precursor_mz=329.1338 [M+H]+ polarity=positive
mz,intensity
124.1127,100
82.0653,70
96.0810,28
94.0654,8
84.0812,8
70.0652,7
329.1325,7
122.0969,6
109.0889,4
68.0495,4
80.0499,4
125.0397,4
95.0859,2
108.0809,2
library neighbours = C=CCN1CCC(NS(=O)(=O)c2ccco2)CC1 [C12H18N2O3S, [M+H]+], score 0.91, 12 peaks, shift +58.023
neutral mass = 328.1257
formula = C15H21FN2O3S
diagnostic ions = 84.0812 = tetrahydropyridinium (piperidine type)
groups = methoxy, tertiary amine, sulfonamide, benzene ring, piperidine, aryl fluoride
smiles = C=CCN1CCC(NS(=O)(=O)c2ccc(F)c(OC)c2)CC1
instrument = Bruker timsTOF Pro 2
collision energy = 40 eV
ccs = 173.6
